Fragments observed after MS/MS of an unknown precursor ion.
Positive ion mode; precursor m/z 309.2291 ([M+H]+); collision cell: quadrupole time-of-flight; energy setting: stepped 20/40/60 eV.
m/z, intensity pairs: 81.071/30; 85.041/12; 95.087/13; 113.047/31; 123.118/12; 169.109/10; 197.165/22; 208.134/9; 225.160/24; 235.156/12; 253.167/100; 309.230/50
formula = C16H28N4O2
smiles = CC(C)(C)n1cc(C(=O)NC(CCO)C2CCCCC2)nn1
